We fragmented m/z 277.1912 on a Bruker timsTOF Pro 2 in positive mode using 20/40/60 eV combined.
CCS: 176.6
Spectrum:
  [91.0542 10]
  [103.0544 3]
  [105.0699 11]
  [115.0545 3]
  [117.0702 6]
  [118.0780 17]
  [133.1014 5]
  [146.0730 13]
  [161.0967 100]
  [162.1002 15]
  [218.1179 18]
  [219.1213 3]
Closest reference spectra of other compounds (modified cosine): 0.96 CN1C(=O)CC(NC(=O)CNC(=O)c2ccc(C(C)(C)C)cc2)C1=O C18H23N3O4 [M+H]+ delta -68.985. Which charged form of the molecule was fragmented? [M+H]+. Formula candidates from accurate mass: C16H24N2O2 (+0.5 ppm), C9H24N8S (-2.0 ppm), C9H21FN8O (+6.1 ppm); 8 CHNOPSFCl formulas within 10 ppm. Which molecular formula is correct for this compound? C16H24N2O2. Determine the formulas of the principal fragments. 218.1179 C13H16NO2+; 161.0967 C11H13O+; 146.0730 C10H10O+; 118.0780 C9H10+; 117.0702 C9H9+. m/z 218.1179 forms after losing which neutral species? C3H9N. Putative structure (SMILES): CCCNC(=O)CNC(=O)c1ccc(C(C)(C)C)cc1.
